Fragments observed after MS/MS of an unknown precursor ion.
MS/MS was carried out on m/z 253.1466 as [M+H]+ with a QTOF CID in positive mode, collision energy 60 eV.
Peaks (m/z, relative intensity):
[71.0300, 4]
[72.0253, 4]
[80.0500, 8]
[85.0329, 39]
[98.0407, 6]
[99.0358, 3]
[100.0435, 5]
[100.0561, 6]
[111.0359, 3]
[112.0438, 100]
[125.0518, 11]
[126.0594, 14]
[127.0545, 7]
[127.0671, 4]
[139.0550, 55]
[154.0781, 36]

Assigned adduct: [M+H]+. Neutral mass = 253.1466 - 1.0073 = 252.1393 Da.
Accurate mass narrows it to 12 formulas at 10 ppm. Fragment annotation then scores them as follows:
C9H18F2N4O2 -1.8 ppm, 19%
C12H17FN4O +2.7 ppm, 80%
C10H22FN2O2P -3.8 ppm, 19%
C15H16N4 +7.2 ppm, 34%
C7H20N6O2S +9.8 ppm, 19%
Peak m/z 112.0438 is consistent with C5H5FN2+, a subformula of C12H17FN4O but not of C15H16N4.
C12H17FN4O accounts for the largest share of fragment intensity and is selected (+2.7 ppm, RDBE 6).
Product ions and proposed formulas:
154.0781 C7H9FN3+, loss of C5H9NO
127.0671 C6H8FN2+, loss of C6H10N2O
126.0594 C6H7FN2+, loss of C6H11N2O
125.0518 C6H6FN2+, loss of C6H12N2O
112.0438 C5H5FN2+, loss of C7H13N2O
99.0358 C4H4FN2+, loss of C8H14N2O
80.0500 C5H6N+, loss of C7H12FN3O
Portions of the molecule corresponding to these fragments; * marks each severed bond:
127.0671 *c1ncnc(CC)c1F
126.0594 *c1ncnc(CC)c1F
125.0518 *c1ncnc(CC)c1F
112.0438 *Cc1ncnc(*)c1F
Identification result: 1-(6-ethyl-5-fluoropyrimidin-4-yl)-N-(oxetan-3-yl)azetidin-3-amine (C12H17FN4O) with SMILES C1C(NC2COC2)CN1c1ncnc(CC)c1F.
